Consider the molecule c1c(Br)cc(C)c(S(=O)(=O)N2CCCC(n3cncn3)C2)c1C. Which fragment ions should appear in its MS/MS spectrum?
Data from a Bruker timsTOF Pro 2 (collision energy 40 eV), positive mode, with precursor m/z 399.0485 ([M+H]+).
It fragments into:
Masse 82.065 Int. 15 <C5H8N+>
Masse 104.063 Int. 9 <C8H8+>
Masse 182.981 Int. 100 <C8H8Br+>
Masse 210.987 Int. 12
Masse 246.942 Int. 24 <C8H8BrO2S+>
Masse 275.969 Int. 8 <C9H11BrNO2S+>
Masse 330.018 Int. 7 <C13H17BrNO2S+>
Ion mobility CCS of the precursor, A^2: 181.3
